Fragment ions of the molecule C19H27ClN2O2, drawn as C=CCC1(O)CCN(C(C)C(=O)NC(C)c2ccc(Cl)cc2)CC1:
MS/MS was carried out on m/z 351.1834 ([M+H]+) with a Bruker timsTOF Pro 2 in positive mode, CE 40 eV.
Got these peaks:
mz,intensity,formula
77.0387,35,C6H5+
79.0543,68,C6H7+
81.0700,34,C6H9+
82.0652,64,C5H8N+
91.0543,39,C7H7+
95.0854,58,C7H11+
101.0713,100,C4H9N2O+
103.0546,175,C8H7+
105.0696,20,C8H9+
107.0858,112,C8H11+
108.0835,45,
109.0888,24,C7H11N+
124.1126,174,C8H14N+
126.0917,103,C7H12NO+
139.0315,999,C8H8Cl+
150.1285,738,C10H16N+
168.1390,910,C10H18NO+
CCS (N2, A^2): 191.1
